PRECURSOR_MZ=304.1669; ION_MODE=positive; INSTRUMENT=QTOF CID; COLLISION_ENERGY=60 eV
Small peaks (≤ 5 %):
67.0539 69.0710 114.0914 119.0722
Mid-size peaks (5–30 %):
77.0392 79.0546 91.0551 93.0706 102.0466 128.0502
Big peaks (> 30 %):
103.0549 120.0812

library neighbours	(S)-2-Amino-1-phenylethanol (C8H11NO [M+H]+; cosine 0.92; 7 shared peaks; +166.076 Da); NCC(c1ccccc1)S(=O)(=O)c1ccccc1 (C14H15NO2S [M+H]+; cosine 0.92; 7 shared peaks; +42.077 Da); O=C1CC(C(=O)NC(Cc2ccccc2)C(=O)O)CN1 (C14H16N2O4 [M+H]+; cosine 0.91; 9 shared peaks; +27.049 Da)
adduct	[M+H]+
formula	C16H21N3O3
precursor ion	C16H22N3O3+
fragments	120.0812 C8H10N+; 103.0549 C8H7+; 93.0706 C7H9+; 91.0551 C7H7+; 77.0392 C6H5+
smiles	C(Cc1ccccc1)(NC(N)=O)C(=O)NC1CC2CCC1O2
name	2-(carbamoylamino)-N-{7-oxabicyclo[2.2.1]heptan-2-yl}-3-phenylpropanamide
